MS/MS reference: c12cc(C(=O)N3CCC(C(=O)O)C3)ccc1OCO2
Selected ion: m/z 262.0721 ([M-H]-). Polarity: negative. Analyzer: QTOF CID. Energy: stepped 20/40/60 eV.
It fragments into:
91.0187;0.21(C6H3O-)  121.0288;0.17(C7H5O2-)  164.0349;0.19(C8H6NO3-)  188.0707;0.02(C11H10NO2-)  218.0823;1.00(C12H12NO3-)  262.0717;0.45(C13H12NO5-)
CCS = 176.2
